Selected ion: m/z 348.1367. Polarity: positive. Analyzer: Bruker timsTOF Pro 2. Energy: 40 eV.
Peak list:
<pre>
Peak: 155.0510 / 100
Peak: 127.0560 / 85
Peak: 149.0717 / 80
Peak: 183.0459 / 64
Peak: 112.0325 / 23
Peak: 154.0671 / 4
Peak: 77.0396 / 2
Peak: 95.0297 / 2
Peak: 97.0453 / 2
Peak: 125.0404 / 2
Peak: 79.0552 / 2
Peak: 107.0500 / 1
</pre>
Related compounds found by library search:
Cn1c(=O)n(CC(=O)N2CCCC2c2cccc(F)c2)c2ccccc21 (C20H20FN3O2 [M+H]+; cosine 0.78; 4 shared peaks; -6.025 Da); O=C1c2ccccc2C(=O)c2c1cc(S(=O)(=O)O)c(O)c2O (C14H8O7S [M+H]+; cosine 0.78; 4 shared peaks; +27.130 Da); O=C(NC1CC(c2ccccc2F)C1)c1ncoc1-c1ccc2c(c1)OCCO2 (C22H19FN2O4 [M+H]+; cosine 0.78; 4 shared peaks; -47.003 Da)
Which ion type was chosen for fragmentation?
[M+H]+
What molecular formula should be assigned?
C17H18FN3O4
What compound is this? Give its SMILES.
COc1ccc(C(NC(=O)c2n[nH]c3c2CCCC3)C(=O)O)cc1F
Compound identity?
2-(3-fluoro-4-methoxyphenyl)-2-[(4,5,6,7-tetrahydro-1H-indazol-3-yl)formamido]acetic acid
